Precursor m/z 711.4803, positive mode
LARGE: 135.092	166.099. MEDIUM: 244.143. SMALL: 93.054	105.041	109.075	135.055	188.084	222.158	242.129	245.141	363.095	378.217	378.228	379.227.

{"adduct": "[2M+H]+", "formula": "C20H29N5O", "fragments": "244.143 C14H18N3O+; 222.158 C12H20N3O+; 166.099 C8H12N3O+; 135.092 C8H11N2+; 135.055 C7H7N2O+", "groups": "amide; pyrazole", "name": "1-tert-butyl-5-cyclopropyl-N-methyl-N-(1-methyl-4,5,6,7-tetrahydro-1H-indazol-4-yl)-1H-pyrazole-3-carboxamide", "smiles": "C1CC1c1cc(C(=O)N(C)C2CCCc3c2cnn3C)nn1C(C)(C)C", "instrument": "Bruker timsTOF Pro 2", "collision_energy": "60 eV", "ccs": "277.0"}
